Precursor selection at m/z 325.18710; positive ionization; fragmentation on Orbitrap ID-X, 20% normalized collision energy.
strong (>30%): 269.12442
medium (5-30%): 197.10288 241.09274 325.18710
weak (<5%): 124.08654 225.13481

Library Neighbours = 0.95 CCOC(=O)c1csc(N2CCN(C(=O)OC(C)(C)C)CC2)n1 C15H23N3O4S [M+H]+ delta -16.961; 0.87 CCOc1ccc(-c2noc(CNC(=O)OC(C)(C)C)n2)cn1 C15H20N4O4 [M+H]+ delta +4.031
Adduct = [M+H]+
Formula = C15H24N4O4
Class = Pyrrolopyrazoles
Smiles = CCOC(=O)n1nc(N)c2c1C(C)(C)N(C(=O)OC(C)(C)C)C2
